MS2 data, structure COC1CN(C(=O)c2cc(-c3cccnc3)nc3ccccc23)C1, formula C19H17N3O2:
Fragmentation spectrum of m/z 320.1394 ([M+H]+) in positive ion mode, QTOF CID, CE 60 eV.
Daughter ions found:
abundant [30-100%]:
205.077 [C14H9N2+], 206.084 [C14H10N2+]
less abundant [5-30%]:
179.073
low abundance [0-5%]:
180.080, 178.066, 152.063
